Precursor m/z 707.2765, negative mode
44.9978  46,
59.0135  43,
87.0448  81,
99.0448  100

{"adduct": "[M+HCOO]-", "formula": "C30H46O16", "precursor_ion": "C31H47O18-", "fragments": "99.0448 C5H7O2-; 87.0448 C4H7O2-; 44.9978 CHO2-", "groups": "ester, alcohol, glycoside", "smiles": "CC=C(C)C(=O)OC1C(OC2(COC(=O)CC(C)C)OC(COC(=O)C(C)C)C(OC(C)=O)C2O)OC(COC(C)=O)C(O)C1O", "instrument": "Orbitrap ID-X", "collision_energy": "NCE 60"}
